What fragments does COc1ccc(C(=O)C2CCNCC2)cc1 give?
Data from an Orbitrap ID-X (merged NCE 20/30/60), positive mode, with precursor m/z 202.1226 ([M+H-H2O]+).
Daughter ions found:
79.0539 <7>
80.0490 <45>
91.0539 <9>
94.0647 <13>
105.0695 <8>
121.0644 <26>
135.0799 <20>
158.0722 <8>
159.0799 <9>
173.0958 <9>
185.0955 <12>
202.1222 <100>
